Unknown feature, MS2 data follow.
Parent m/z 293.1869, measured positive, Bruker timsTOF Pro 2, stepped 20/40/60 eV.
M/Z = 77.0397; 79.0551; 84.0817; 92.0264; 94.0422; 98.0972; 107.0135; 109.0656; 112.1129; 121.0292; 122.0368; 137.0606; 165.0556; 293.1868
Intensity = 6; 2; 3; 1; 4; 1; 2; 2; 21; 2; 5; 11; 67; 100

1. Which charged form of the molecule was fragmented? [M+H]+
2. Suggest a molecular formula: C16H24N2O3
3. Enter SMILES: CCN1CCCC1CNC(=O)c1ccc(OC)c(OC)c1
